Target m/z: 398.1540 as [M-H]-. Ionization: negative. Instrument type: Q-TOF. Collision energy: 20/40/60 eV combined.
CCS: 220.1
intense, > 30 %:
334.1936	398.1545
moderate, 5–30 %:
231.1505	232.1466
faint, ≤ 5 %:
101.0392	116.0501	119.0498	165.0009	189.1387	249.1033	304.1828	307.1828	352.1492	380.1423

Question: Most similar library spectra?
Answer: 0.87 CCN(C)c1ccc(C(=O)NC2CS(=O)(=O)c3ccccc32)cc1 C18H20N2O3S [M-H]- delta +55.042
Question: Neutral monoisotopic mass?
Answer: 399.1617
Question: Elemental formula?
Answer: C21H25N3O3S
Question: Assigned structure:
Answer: CCN1CCN(c2ccc(C(=O)NC3CS(=O)(=O)c4ccccc43)cc2)CC1
